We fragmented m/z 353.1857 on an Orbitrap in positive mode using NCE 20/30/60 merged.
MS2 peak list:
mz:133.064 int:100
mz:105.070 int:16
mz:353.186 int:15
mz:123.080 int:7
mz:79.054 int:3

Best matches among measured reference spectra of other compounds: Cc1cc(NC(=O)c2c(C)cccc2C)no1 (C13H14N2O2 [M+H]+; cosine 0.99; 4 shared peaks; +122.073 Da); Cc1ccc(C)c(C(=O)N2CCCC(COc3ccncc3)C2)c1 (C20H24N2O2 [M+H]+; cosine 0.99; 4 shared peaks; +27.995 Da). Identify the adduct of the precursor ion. [M+H]+. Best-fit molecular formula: C21H24N2O3. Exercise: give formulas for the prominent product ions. 133.064 C9H9O+; 105.070 C8H9+. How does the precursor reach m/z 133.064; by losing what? C12H16N2O2. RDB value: 11. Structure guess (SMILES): c1cc(N2CC(CNC(=O)c3ccc(C)c(C)c3)CC2=O)ccc1OC.
